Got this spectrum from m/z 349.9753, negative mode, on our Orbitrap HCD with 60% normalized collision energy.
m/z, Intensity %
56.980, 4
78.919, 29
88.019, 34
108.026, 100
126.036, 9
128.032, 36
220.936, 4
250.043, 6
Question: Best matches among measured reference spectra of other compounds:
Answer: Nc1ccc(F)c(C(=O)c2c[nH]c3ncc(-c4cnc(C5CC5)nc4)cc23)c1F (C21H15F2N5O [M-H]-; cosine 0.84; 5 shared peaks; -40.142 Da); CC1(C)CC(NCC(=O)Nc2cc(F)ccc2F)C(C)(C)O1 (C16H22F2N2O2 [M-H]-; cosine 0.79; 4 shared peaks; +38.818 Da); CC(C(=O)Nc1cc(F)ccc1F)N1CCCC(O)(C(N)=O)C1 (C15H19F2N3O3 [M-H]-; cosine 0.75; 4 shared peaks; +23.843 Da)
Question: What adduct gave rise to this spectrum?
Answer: [M-H]-
Question: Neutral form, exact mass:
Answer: 350.9819
Question: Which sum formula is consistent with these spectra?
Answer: C14H8BrF2N3O
Question: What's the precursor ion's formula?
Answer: C14H7BrF2N3O-
Question: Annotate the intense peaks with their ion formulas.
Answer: 250.043 C14H5FN3O-; 128.032 C6H4F2N-; 108.026 C6H3FN-; 88.019 C6H2N-; 78.919 Br-
Question: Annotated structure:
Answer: Nc1ccc(F)c(C(=O)c2c[nH]c3ncc(Br)cc23)c1F
